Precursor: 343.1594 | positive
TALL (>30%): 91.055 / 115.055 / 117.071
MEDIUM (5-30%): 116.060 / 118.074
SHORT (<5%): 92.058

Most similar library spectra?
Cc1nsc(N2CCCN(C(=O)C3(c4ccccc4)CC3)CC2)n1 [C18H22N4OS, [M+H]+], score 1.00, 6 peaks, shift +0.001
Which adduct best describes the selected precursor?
[M+H]+
Formulas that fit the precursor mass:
C18H22N4OS (+2.0 ppm), C17H24ClFN2O2 (+3.2 ppm), C10H21ClF2N8O (+7.7 ppm), C15H32ClO2PS (-8.2 ppm), C17H21F3N2O2 (-9.9 ppm); 54 CHNOPSFCl formulas within 10 ppm
Elemental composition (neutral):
C18H22N4OS
What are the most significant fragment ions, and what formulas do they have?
117.071 C9H9+, 115.055 C9H7+, 91.055 C7H7+
Identify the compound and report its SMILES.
Cc1nsc(NC2CCCN(C(=O)C3(c4ccccc4)CC3)C2)n1
Which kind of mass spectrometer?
Bruker timsTOF Pro 2
CE:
60 eV
CCS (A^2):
178.8
